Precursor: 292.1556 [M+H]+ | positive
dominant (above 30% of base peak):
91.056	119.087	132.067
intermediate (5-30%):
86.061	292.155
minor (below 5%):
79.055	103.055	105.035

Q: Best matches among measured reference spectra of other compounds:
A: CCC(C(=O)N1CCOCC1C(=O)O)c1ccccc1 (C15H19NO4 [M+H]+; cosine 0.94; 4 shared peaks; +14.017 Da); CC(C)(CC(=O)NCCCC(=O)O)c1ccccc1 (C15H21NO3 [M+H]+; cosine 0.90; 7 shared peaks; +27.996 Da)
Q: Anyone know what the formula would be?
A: C16H21NO4
Q: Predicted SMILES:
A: c1(C(C)(C)CC(=O)N2CCOCC2C(=O)O)ccccc1
Q: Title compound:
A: 4-(3-methyl-3-phenylbutanoyl)morpholine-3-carboxylic acid
Q: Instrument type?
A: Bruker timsTOF Pro 2
Q: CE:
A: stepped 20/40/60 eV
Q: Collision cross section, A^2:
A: 166.1
